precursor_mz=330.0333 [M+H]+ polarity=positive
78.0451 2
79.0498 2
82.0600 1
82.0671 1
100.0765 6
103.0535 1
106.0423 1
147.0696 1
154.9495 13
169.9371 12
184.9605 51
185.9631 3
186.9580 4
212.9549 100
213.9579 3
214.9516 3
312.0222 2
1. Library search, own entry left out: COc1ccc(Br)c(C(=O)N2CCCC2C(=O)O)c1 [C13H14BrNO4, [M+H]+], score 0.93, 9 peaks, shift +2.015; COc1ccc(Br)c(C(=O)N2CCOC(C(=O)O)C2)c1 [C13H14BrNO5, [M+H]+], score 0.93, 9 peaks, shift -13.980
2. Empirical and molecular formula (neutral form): C13H16BrNO4
3. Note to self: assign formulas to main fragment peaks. 212.9549 C8H6BrO2+, 184.9605 C7H6BrO+, 154.9495 C6H4Br+
4. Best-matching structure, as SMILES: COc1cc(Br)cc(C(=O)N2CC(O)CC2CO)c1
5. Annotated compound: (3S,5S)-1-(3-bromo-5-methoxybenzoyl)-5-(hydroxymethyl)pyrrolidin-3-ol
6. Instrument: Bruker timsTOF Pro 2
7. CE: 40 eV
8. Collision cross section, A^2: 168.8
